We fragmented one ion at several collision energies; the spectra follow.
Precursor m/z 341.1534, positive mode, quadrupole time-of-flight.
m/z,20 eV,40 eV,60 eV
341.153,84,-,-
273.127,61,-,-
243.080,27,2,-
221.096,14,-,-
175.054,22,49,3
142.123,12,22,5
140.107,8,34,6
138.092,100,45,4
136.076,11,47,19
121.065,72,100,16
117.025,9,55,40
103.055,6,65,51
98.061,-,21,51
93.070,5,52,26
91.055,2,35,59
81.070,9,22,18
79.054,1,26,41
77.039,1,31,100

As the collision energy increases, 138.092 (C8H12NO+) gives way to 77.039 (C6H5+) as the dominant ion.
Q: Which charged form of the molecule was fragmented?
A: [M+H]+
Q: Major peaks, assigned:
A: 273.127 C12H21N2O3S+, 243.080 C10H15N2O3S+, 142.123 C8H16NO+, 140.107 C8H14NO+, 138.092 C8H12NO+, 136.076 C8H10NO+, 121.065 C8H9O+, 117.025 C4H7NOS+
Q: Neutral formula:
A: C16H24N2O4S
Q: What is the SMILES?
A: O=S(=O)(N1CCCC1c1ccco1)N1CCOC2CCCCC21
